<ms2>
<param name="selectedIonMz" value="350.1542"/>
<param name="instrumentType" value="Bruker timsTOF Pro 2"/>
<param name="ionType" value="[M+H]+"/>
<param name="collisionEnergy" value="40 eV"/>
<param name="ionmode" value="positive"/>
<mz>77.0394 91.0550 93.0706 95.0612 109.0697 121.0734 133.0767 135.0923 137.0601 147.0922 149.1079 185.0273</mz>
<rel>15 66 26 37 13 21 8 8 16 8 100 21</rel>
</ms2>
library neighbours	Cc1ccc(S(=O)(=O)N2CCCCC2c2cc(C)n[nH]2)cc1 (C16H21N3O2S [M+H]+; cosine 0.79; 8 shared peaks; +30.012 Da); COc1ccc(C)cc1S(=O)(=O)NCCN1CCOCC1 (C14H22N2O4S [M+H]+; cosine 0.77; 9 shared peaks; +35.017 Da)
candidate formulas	C17H23N3O3S (+2.6 ppm), C19H24ClNO3 (+7.0 ppm), C14H25Cl2N5O (+9.5 ppm); 61 CHNOPSFCl formulas within 10 ppm
formula	C17H23N3O3S
precursor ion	C17H24N3O3S+
diagnostic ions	77.0394 = phenyl
smiles	Cc1cc(C2CCCCN2S(=O)(=O)c2cc(C)ccc2OC)[nH]n1
